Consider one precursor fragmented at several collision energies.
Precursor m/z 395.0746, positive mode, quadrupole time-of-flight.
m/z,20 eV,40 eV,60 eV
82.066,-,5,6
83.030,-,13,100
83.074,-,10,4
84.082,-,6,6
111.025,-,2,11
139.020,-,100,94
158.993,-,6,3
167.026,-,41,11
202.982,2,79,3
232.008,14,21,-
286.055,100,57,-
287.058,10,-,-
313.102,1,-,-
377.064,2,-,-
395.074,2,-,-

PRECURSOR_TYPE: [M+H]+
Annotate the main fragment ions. 286.055 C12H13FNO4S+, 232.008 C8H7FNO4S+, 202.982 C7H4FO4S+, 139.020 C7H4FO2+, 111.025 C6H4FO+
So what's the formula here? C14H19FN2O6S2
Structure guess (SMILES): CN(C)S(=O)(=O)C1CCCN(S(=O)(=O)c2cc(F)cc(C(=O)O)c2)C1
Library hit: 3-{[3-(dimethylsulfamoyl)piperidin-1-yl]sulfonyl}-5-fluorobenzoic acid
